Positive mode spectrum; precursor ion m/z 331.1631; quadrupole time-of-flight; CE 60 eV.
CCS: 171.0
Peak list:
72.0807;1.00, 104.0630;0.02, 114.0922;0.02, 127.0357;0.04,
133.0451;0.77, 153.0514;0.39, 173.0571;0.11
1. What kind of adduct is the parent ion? [M+H]+
2. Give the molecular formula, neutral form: C16H21F3N2O2
3. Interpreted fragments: 173.0571 C9H8F3+; 153.0514 C9H7F2+; 133.0451 C9H6F+; 127.0357 C7H5F2+; 72.0807 C4H10N+
4. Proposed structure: CC(=O)NC(C(=O)NCCc1ccc(C(F)(F)F)cc1)C(C)C
